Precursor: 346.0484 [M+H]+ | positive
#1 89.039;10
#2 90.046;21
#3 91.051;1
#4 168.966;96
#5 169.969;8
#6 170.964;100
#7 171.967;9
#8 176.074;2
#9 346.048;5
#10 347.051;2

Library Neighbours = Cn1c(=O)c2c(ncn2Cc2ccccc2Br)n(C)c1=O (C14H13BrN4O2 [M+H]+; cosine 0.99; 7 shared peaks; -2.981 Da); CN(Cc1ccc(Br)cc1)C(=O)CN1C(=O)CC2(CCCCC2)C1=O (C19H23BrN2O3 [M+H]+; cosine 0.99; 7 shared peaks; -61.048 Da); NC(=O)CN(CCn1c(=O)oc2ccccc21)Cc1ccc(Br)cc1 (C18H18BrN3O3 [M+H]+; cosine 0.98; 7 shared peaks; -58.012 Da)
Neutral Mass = 345.0398
Formula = C14H20BrNO2S
Fragments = 168.966 C7H6Br+, 90.046 C7H6+, 89.039 C7H5+
Groups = sulfone, tertiary amine, benzene ring, aryl bromide
Smiles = CCCN(Cc1ccc(Br)cc1)C1CCS(=O)(=O)C1
Name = 3-{[(4-bromophenyl)methyl](propyl)amino}-1lambda6-thiolane-1,1-dione
Instrument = Bruker timsTOF Pro 2
Collision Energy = stepped 20/40/60 eV
Ccs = 170.6
